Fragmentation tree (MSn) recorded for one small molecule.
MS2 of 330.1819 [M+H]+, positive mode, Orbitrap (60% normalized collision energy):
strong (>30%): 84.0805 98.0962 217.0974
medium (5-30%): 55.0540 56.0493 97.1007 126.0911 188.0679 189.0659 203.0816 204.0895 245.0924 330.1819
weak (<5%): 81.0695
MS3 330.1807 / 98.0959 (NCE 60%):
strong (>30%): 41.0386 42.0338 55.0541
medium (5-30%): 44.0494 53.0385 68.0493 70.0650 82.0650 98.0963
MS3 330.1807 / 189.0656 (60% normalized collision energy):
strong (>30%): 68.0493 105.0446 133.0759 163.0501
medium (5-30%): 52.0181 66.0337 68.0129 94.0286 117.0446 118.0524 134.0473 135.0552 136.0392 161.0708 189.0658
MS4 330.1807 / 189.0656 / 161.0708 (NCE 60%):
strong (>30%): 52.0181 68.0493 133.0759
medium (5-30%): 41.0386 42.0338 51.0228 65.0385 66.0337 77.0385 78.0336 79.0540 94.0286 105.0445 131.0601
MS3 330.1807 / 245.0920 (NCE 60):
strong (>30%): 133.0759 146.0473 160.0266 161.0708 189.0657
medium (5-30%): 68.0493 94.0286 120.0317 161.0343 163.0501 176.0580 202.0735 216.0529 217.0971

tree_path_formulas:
C18H24N3O3+, minus C12H12N2O3 gives C6H12N+
C18H24N3O3+, minus C8H15NO gives C10H9N2O2+, minus CO gives C9H9N2O+
C18H24N3O3+, minus C5H11N gives C13H13N2O3+
Question: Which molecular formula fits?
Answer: C18H23N3O3
Question: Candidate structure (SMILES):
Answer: C(C(=O)N1CCCCC1)n1c(CC)nc2cc3c(cc21)OCCO3
